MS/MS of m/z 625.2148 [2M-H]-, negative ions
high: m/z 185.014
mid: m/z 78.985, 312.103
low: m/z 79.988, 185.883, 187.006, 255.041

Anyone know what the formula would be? C13H19N3O4S
Propose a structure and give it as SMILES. CS(=O)(=O)Nc1ccc(OCCNC(=O)N2CCC2)cc1
Instrument: Bruker timsTOF Pro 2
Which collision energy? 60 eV
CCS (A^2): 252.3
